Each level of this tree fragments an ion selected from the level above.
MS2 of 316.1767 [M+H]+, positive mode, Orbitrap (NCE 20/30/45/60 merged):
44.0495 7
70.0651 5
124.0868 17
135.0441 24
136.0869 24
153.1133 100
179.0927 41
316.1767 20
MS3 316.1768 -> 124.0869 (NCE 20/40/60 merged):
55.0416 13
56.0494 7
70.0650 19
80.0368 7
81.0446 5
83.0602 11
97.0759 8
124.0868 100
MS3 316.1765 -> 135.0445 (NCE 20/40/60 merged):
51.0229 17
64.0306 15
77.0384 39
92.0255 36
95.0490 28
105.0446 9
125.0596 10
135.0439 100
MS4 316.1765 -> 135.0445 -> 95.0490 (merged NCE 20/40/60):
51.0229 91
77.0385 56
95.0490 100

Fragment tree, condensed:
C16H22N5O2+ -(C10H12N2O2)-> C6H10N3+
C16H22N5O2+ -(C8H15N5)-> C8H7O2+ -(C2O)-> C6H7O+
Q: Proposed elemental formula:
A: C16H21N5O2
Q: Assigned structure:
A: CCOc1ccc(NC(=O)NCc2nccc(N(C)C)n2)cc1
